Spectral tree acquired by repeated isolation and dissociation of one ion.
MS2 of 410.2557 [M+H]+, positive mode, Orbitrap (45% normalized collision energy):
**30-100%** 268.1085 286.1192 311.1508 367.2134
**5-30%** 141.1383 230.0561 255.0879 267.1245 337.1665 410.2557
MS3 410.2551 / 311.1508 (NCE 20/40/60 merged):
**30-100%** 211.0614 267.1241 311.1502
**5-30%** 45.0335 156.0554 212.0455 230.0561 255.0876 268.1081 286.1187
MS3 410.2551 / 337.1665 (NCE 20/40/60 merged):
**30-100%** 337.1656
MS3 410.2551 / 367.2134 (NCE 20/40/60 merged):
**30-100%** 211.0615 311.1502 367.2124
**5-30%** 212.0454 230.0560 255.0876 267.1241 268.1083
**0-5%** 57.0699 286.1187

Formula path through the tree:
C23H32N5O2+, minus C6H13N gives C17H19N4O2+
C23H32N5O2+, minus C4H11N gives C19H21N4O2+
C23H32N5O2+, minus C2H5N gives C21H27N4O2+
1. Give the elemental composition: C23H31N5O2
2. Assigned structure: CC(C)CN1CCN(C(=O)c2cc3c(=O)n(CC(C)C)c4ccccc4n3n2)CC1
3. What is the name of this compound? 5-(2-METHYLPROPYL)-2-[4-(2-METHYLPROPYL)PIPERAZINE-1-CARBONYL]-4H,5H-PYRAZOLO[1,5-A]QUINOXALIN-4-ONE
